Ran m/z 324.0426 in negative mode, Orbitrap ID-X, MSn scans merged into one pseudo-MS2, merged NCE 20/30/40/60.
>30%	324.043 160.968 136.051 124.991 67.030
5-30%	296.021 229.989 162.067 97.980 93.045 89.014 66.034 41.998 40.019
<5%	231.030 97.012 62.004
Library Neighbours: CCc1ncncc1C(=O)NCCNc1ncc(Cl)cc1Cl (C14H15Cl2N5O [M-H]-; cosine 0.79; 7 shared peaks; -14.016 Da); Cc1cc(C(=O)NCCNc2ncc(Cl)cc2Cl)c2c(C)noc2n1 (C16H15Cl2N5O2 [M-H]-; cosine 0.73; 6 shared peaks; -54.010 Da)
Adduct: [M-H]-
Candidate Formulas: C13H13Cl2N5O (+0.5 ppm), C9H8FN9O2S (-2.1 ppm), C9H14ClFN5O3P (-2.5 ppm), C13H9F2N3O5 (-3.5 ppm); 43 CHNOPSFCl formulas within 5 ppm
Formula: C13H13Cl2N5O
Fragments: 160.968 C5H3Cl2N2-; 124.991 C5H2ClN2-; 67.030 C3H3N2-
Groups: amide, pyridine, piperazine, pyrazole, aryl chloride
Smiles: O=C(c1ccn[nH]1)N1CCN(c2ncc(Cl)cc2Cl)CC1
